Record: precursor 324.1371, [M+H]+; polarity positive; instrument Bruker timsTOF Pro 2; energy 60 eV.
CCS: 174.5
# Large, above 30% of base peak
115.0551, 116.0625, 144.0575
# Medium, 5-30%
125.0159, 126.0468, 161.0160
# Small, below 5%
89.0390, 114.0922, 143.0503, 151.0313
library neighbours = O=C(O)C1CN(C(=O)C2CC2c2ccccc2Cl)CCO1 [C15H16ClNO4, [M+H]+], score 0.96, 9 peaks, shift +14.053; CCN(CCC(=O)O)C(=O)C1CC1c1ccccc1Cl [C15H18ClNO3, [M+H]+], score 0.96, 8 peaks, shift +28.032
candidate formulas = C18H17F4N (+0.3 ppm), C17H22ClNO3 (+3.1 ppm), C23H17NO (-3.7 ppm), C7H20ClF2N7O3 (+4.3 ppm), C7H17F4N7O3 (-9.5 ppm); 42 CHNOPSFCl formulas within 10 ppm
formula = C17H22ClNO3
diagnostic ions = 125.0159 = chlorobenzyl
smiles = COCC1(C)CN(C(=O)C2CC2c2cccc(Cl)c2)CCO1
name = rac-4-[(1R,2R)-2-(3-chlorophenyl)cyclopropanecarbonyl]-2-(methoxymethyl)-2-methylmorpholine
